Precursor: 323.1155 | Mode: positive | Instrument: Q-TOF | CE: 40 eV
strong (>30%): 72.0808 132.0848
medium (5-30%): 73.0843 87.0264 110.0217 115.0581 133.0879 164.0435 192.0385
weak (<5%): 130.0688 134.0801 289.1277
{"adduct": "[M+H]+", "neutral_mass": "322.1075", "candidate_formulas": "C16H19ClN2O3 (-0.6 ppm), C12H17F3N4OS (+2.2 ppm), C10H20ClN6O2P (+2.6 ppm), C10H22F3N2O2PS (-2.9 ppm), C9H18N6O5S (+7.1 ppm); 61 CHNOPSFCl formulas within 10 ppm", "formula": "C12H17F3N4OS", "smiles": "CC1(C)CN(C(=O)Nc2cnn(CC(F)(F)F)c2)CCS1", "name": "2,2-dimethyl-N-[1-(2,2,2-trifluoroethyl)-1H-pyrazol-4-yl]thiomorpholine-4-carboxamide"}
